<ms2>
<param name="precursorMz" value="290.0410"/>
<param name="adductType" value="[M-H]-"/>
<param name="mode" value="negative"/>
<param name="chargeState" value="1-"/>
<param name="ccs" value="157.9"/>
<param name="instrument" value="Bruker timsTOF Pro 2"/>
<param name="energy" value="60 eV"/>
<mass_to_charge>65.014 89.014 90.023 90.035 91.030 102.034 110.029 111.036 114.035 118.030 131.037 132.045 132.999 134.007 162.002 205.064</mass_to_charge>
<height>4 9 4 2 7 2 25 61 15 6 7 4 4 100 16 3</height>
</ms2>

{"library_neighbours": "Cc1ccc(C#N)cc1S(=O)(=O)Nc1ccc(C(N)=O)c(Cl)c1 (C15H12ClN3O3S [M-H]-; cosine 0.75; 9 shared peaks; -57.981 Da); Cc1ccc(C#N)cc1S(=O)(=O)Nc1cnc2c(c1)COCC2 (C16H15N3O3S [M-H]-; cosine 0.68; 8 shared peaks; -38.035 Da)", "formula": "C13H10FN3O2S", "precursor_ion": "C13H9FN3O2S-", "fragments": "162.002 C8H4NOS-, 134.007 C7H4NS-, 132.999 C7H3NS-, 114.035 C8H4N-, 111.036 C5H4FN2-, 91.030 C5H3N2-, 90.023 C5H2N2-, 89.014 C5HN2-", "smiles": "Cc1ccc(C#N)cc1S(=O)(=O)Nc1ccncc1F"}
